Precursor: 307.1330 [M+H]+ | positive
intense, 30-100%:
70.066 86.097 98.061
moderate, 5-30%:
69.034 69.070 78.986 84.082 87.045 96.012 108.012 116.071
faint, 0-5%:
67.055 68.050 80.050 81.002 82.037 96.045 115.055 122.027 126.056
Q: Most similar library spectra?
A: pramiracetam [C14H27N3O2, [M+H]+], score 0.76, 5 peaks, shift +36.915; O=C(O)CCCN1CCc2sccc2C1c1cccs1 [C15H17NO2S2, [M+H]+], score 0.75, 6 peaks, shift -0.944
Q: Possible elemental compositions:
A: C10H16F2N6O3 (+1.7 ppm), C12H22N2O5S (+2.6 ppm), C15H21F3OS (-2.6 ppm); 43 CHNOPSFCl formulas within 10 ppm
Q: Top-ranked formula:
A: C12H22N2O5S
Q: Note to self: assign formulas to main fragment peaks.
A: 98.061 C5H8NO+; 86.097 C5H12N+; 70.066 C4H8N+
Q: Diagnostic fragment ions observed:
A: 86.097 = leucine/isoleucine immonium, 70.066 = pyrrolinium (proline/pyrrolidine immonium)
Q: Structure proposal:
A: CCC(C)C(NS(C)(=O)=O)C(=O)N1CCC(C(=O)O)C1
Q: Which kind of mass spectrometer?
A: Bruker timsTOF Pro 2
Q: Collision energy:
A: 60 eV
Q: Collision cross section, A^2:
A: 166.8
